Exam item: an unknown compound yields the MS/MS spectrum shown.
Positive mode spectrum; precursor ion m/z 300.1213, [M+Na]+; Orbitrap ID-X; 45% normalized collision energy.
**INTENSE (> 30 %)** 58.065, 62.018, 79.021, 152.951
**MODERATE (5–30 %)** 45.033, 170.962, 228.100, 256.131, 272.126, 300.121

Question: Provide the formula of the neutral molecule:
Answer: C15H19NO4
Question: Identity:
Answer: Pinthunamide
Question: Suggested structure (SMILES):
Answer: CC(=CC(=O)CC12C(=O)OC3(C)CCC1CC32)C(N)=O
